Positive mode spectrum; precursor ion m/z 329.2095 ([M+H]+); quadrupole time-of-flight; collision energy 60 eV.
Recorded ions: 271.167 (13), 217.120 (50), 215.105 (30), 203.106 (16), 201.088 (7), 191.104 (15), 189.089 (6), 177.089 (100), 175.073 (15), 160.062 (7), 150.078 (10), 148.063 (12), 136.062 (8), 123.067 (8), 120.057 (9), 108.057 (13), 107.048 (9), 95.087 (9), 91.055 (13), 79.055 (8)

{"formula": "C17H24N6O", "fragments": "217.120 C10H13N6+; 215.105 C10H11N6+; 177.089 C7H9N6+", "groups": "methoxy; pyrrolidine; pyrazole", "smiles": "COCCn1c(-c2ccnn2C)nnc1N1CC2CC=CCC2C1"}
